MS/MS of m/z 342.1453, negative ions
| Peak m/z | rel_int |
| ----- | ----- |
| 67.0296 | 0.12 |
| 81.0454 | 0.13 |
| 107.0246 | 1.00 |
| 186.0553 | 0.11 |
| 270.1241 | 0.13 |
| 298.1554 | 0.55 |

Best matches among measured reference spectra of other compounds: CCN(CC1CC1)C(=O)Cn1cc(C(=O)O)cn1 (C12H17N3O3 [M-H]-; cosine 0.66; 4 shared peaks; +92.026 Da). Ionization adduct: [M-H]-. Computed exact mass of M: 343.1532. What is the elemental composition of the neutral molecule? C18H21N3O4. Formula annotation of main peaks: 298.1554 C17H20N3O2-, 270.1241 C15H16N3O2-, 107.0246 C5H3N2O-, 81.0454 C4H5N2-, 67.0296 C3H3N2-. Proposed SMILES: N1(C(=O)Cn2ccc(C(=O)O)n2)CCCC1c1ccc(OCC)cc1. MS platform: Orbitrap ID-X. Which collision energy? NCE 30%.
